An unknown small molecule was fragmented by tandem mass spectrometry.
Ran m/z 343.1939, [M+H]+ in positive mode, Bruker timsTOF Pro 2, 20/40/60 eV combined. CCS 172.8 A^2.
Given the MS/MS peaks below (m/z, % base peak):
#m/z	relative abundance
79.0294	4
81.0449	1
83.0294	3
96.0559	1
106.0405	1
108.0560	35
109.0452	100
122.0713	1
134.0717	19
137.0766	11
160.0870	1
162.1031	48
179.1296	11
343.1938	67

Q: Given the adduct [M+H]+, what is the neutral mass? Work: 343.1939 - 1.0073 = 342.1866 Da.
Of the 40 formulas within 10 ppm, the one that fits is C19H23FN4O (+3.0 ppm, RDBE 10).
My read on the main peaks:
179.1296 C9H15N4+, loss of C10H9FO
162.1031 C9H12N3+, loss of C10H12FNO
137.0766 C9H10F+, loss of C10H14N4O
134.0717 C7H8N3+, loss of C12H16FNO
109.0452 C7H6F+, loss of C12H18N4O; fluorobenzyl
108.0560 C5H6N3+, loss of C14H18FNO
79.0294 C4H3N2+, loss of C15H21FN2O
Each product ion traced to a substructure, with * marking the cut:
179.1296 *NC1CCN(c2ncccn2)CC1
162.1031 *C1CCN(c2ncccn2)CC1
137.0766 *C(C)Cc1ccccc1F
109.0452 *Cc1ccccc1F
Correct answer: C1CC(NC(=O)C(C)Cc2ccccc2F)CCN1c1ncccn1 with formula C19H23FN4O
